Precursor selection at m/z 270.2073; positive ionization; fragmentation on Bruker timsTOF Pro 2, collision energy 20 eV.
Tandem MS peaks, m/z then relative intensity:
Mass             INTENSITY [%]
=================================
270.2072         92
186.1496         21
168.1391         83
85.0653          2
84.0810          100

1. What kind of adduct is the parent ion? [M+H]+
2. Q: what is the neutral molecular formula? C15H27NO3
3. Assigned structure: CC(C)CC(=O)N1CCC(OCC2CCCO2)CC1
